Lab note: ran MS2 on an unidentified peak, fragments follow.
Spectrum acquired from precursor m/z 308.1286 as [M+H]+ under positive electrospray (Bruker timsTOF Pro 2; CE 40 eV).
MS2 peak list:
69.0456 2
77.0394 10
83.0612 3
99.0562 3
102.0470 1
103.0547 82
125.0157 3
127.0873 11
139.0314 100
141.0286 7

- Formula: C14H18ClN5O
- Which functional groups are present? aniline nitrogen; benzene ring; aryl chloride
- Assigned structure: Clc1ccc(CCn2nnnc2N2CCCOCC2)cc1
